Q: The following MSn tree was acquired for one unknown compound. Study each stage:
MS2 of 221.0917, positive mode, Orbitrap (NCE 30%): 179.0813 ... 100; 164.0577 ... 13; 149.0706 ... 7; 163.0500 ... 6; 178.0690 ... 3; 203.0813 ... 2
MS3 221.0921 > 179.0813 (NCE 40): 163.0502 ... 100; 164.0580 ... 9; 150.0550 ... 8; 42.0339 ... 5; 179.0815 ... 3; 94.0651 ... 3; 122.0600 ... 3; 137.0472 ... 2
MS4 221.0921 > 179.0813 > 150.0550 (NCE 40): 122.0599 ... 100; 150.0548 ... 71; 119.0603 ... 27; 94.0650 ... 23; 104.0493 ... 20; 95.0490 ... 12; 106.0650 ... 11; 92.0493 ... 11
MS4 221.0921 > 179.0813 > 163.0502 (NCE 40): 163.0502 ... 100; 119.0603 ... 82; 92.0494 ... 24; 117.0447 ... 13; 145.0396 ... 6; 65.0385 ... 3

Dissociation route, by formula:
C11H13N2O3+ -(C2H2O)-> C9H11N2O2+ -(CH3N)-> C8H8NO2+
C11H13N2O3+ -(C2H2O)-> C9H11N2O2+ -(CH4)-> C8H7N2O2+
The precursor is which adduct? [M+H]+. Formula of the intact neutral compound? C11H12N2O3. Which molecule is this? 1-methyl-4-oxo-2,3,4,5-tetrahydro-1H-1,5-benzodiazepine-7-carboxylic acid. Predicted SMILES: CN1CCC(=O)Nc2cc(C(=O)O)ccc21.
